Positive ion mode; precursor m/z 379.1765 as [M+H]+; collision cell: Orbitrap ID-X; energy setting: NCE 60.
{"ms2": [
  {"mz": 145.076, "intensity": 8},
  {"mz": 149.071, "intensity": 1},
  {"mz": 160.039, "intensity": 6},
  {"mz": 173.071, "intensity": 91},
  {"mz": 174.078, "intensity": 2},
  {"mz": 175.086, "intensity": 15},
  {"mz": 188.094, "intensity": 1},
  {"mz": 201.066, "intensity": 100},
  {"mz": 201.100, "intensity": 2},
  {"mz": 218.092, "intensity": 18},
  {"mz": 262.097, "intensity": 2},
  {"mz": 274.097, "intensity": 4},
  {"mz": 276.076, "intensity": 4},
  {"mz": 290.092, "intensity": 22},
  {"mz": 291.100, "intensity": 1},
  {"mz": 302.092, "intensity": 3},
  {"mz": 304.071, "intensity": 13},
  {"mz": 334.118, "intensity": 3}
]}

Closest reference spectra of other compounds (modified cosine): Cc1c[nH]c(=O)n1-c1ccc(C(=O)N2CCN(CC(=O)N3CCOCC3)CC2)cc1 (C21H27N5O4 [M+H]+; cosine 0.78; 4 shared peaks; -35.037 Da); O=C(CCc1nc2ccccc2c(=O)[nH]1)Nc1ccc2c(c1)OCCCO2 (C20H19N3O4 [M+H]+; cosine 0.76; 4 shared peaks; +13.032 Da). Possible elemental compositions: C21H22N4O3 (+0.1 ppm), C15H29F3O5S (+1.2 ppm), C17H26F3N2O2P (+2.2 ppm), C11H28F2N6O2S2 (+2.4 ppm), C16H30F4OS2 (+4.8 ppm); 44 CHNOPSFCl formulas within 5 ppm. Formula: C21H22N4O3. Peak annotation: 274.097 C17H12N3O+; 218.092 C11H12N3O2+; 201.066 C11H9N2O2+; 173.071 C10H9N2O+; 145.076 C9H9N2+. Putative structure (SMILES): CCOc1ncc(C)c2c1C(c1ccc(C#N)cc1OC)C(C(N)=O)=C(C)N2. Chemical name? Finerenone.
